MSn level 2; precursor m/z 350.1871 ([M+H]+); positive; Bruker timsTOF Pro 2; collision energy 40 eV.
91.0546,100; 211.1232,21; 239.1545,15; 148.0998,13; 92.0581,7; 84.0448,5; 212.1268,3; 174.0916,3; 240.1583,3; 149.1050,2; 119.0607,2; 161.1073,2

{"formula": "C21H23N3O2", "fragments": "239.1545 C16H19N2+, 211.1232 C14H15N2+, 148.0998 C9H12N2+, 91.0546 C7H7+, 84.0448 C4H6NO+", "smiles": "O=C1CCC(C(=O)N2CCCN(Cc3ccccc3)c3ccccc32)N1"}
